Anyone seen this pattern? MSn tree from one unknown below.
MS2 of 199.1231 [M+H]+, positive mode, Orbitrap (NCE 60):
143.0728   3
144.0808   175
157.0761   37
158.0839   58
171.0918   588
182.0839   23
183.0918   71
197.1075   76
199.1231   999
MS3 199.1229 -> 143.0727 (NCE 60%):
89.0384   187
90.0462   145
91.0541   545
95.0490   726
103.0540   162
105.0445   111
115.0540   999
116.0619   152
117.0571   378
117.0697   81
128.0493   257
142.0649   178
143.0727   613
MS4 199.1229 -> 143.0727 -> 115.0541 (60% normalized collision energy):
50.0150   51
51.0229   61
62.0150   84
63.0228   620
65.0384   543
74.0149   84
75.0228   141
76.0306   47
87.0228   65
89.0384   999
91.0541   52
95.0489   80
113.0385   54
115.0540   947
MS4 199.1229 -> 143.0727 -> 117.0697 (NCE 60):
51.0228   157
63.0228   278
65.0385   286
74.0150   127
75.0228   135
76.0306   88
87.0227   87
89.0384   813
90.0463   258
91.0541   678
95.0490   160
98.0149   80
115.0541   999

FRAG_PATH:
C13H15N2+ -(C3H6N)-> C10H9N+ -(CH2N)-> C9H7+
C13H15N2+ -(C3H6N)-> C10H9N+ -(CN)-> C9H9+
Which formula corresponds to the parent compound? C13H14N2. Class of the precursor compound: Quinolines and derivatives / Benzoquinolines. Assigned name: Tacrine. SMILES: Nc1c2c(nc3ccccc13)CCCC2.
